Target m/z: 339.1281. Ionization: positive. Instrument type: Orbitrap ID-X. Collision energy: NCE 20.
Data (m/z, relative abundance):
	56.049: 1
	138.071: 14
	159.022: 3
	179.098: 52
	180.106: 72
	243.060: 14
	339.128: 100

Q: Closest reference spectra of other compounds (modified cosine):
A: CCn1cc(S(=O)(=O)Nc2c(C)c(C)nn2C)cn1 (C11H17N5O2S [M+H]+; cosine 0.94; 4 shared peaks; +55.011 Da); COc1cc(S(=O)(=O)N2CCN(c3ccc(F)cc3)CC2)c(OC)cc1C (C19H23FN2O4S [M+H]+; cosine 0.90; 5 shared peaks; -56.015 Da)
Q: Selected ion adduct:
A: [M+H]+
Q: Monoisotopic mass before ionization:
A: 338.1213
Q: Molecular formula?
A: C15H19FN4O2S
Q: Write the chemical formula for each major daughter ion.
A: 243.060 C10H12FN2O2S+; 179.098 C10H12FN2+; 138.071 C8H9FN+
Q: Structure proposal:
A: Cc1nn(C)cc1S(=O)(=O)N1CCN(c2ccccc2F)CC1
